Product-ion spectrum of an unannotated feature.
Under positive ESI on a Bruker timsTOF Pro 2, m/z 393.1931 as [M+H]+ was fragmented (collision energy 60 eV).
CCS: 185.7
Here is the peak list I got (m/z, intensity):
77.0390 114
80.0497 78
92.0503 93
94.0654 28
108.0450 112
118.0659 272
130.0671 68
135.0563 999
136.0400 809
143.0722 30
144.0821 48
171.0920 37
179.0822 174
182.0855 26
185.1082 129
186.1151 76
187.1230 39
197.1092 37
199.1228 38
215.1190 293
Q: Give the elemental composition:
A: C22H24N4O3
Q: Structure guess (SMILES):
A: c1c(C)[nH]cc(C(=O)N2CCOCC2c2c(C)nn(-c3ccccc3)c2C)c1=O
